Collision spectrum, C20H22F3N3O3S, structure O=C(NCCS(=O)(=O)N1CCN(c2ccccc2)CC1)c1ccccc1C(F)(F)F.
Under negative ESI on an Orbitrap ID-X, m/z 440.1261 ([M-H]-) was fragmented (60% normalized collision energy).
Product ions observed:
41.9980 (2, CNO-), 63.9618 (40, O2S-), 64.9696 (100, HO2S-), 106.0655 (11, C7H8N-), 118.0404 (4), 120.0117 (9, C3H6NO2S-), 159.0919 (2, C10H11N2-), 225.0692 (4, C10H13N2O2S-)
